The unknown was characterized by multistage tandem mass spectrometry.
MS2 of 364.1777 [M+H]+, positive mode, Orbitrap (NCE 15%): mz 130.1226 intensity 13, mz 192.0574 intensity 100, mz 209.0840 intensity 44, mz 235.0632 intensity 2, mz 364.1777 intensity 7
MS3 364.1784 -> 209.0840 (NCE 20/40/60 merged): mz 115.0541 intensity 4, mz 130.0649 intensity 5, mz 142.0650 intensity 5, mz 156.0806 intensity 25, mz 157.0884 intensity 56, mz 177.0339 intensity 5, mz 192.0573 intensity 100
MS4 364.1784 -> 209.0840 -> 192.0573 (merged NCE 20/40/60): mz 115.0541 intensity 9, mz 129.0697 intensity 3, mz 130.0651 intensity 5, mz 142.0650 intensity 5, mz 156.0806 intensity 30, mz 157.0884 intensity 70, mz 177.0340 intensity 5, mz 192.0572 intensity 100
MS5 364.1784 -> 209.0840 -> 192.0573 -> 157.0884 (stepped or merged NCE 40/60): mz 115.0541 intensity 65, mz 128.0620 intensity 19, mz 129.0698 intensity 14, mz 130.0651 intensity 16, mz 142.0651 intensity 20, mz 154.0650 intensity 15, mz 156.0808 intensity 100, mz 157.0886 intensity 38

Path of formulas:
C19H27ClN3O2+ -(C8H13NO2)-> C11H14ClN2+ -(H3N)-> C11H11ClN+ -(Cl)-> C11H11N+
Formula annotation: C19H26ClN3O2. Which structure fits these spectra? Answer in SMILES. Cn1cc(CCNC(=O)NC2CCC(CO)CC2)c2ccc(Cl)cc21.
